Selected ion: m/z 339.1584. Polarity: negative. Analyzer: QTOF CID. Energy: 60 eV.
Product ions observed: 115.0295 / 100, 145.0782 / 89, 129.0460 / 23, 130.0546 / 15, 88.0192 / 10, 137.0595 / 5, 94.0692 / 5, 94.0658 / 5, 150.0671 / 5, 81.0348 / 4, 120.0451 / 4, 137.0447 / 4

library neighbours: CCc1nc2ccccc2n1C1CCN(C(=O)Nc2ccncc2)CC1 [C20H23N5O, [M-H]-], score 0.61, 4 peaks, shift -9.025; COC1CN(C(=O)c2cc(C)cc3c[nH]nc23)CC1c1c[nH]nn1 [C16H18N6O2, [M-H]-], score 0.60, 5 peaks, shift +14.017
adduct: [M-H]-
neutral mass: 340.1648
formula: C17H20N6O2
groups: amide, aniline nitrogen, nitrile, benzene ring, piperidine
smiles: c1c(C#N)cc(C(=O)N2CCCCC2c2nc(=O)[nH][nH]2)cc1N(C)C
